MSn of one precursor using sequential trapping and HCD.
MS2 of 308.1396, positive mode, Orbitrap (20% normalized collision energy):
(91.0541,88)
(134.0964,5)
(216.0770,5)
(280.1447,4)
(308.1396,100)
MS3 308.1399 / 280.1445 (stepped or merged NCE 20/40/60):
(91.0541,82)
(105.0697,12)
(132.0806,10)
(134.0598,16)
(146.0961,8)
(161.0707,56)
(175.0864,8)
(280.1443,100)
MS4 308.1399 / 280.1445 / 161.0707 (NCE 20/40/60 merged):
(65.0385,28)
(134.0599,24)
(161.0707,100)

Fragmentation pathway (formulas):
C18H18N3O2+, minus CO gives C17H18N3O+, minus C8H9N gives C9H9N2O+
- Precursor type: [M+H]+
- What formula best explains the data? C18H17N3O2
- Translate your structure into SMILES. C(c1ccccc1)N1CCN(c2nc3ccccc3o2)CC1=O
